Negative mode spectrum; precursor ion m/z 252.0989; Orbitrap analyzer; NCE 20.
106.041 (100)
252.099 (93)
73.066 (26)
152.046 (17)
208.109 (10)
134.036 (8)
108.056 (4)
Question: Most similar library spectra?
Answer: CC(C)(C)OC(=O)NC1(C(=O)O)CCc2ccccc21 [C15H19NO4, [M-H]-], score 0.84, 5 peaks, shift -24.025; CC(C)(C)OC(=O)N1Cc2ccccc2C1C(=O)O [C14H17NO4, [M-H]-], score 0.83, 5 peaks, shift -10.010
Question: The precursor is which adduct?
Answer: [M-H]-
Question: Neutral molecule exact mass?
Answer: 253.1063
Question: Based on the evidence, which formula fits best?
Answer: C11H15N3O4
Question: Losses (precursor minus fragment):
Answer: C5H8O2 (a Boc group, as isobutene + CO2) to 152.046
Question: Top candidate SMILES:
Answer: CC(C)(C)OC(=O)N1Cc2[nH]ncc2C1C(=O)O
Question: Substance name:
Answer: (R)-5-(TERT-BUTOXYCARBONYL)-2,4,5,6-TETRAHYDROPYRROLO[3,4-C]PYRAZOLE-4-CARBOXYLIC ACID
